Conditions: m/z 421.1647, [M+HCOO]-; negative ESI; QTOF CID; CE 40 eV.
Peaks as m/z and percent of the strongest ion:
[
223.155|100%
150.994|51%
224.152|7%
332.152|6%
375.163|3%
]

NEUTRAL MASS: 376.1666
PRECURSOR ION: C20H26ClN4O4-
FRAGMENTS: 332.152 C18H23ClN3O-; 223.155 C11H19N4O-; 150.994 C8H4ClO-
FORMULA: C19H25ClN4O2
RDBE: 9
GROUPS: amide, secondary amine, urea, benzene ring, piperidine, aryl chloride
SMILES: O=C(Cc1cccc(Cl)c1)N1CCC2C(C1)NC(=O)N2C1CCNCC1
